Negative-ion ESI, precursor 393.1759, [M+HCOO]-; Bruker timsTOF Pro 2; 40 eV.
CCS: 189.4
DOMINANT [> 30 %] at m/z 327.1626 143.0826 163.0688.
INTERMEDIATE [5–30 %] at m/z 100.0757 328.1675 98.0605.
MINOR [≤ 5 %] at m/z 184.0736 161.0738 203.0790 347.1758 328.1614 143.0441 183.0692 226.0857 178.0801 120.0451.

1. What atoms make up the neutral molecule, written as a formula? C15H23F3N4O2
2. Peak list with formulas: 327.1626 C15H21F2N4O2-, 143.0826 C6H11N2O2-, 100.0757 C5H10NO-, 98.0605 C5H8NO-
3. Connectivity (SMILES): Cc1nn(CC(F)(F)F)c(C)c1C(C)NC(=O)N1CCCC1CO
